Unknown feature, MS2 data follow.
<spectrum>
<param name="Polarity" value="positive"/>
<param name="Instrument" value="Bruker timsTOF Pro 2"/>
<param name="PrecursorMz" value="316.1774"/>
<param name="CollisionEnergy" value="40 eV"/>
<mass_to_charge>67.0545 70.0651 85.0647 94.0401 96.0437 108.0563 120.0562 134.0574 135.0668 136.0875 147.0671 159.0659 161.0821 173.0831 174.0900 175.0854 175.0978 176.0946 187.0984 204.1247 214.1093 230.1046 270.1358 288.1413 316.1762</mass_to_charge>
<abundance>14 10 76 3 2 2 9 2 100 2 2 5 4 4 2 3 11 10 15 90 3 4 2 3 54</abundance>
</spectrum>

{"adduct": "[M+H]+", "formula": "C16H21N5O2", "smiles": "O=C(C1CCCCO1)N1CCC(Nc2ccc3nccn3n2)C1", "name": "N-{imidazo[1,2-b]pyridazin-6-yl}-1-(oxane-2-carbonyl)pyrrolidin-3-amine"}
